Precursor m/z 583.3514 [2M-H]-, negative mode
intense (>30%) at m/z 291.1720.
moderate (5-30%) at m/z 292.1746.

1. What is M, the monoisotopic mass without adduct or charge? 292.1787
2. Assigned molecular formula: C16H24N2O3
3. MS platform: Bruker timsTOF Pro 2
4. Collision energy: 20 eV
5. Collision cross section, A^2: 255.1
